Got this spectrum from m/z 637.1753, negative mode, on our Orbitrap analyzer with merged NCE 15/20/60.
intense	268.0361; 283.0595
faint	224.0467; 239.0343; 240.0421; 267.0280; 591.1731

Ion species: [M+HCOO]-. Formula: C28H32O14. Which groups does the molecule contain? phenol, alcohol, methoxy, glycoside, benzene ring. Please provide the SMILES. COc1ccc(-c2coc3cc(OC4OC(COC5OC(C)C(O)C(O)C5O)C(O)C(O)C4O)cc(O)c3c2=O)cc1.
